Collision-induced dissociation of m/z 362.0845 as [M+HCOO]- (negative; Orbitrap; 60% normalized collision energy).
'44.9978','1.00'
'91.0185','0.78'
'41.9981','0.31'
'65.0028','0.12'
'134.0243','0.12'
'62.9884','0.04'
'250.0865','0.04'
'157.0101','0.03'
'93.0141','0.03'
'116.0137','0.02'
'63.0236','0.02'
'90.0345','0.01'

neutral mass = 317.0863
formula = C17H13F2NO3
precursor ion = C18H14F2NO5-
fragments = 250.0865 C16H12NO2-, 157.0101 C7H3F2O2-, 134.0243 C7H4NO2-, 91.0185 C6H3O-, 65.0028 C4HO-, 62.9884 CFO2-, 44.9978 CHO2-, 41.9981 CNO-
smiles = O=C(NC1Cc2ccccc2C1)c1ccc2c(c1)OC(F)(F)O2
